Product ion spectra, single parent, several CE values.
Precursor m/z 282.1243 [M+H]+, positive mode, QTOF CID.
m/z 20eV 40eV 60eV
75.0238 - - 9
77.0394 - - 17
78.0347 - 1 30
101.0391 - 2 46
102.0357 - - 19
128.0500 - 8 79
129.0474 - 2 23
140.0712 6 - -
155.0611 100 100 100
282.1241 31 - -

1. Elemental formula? C16H15N3O2
2. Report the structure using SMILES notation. CC1(C)CC(=O)N(Cc2cn3ccccc3c2C#N)C1=O
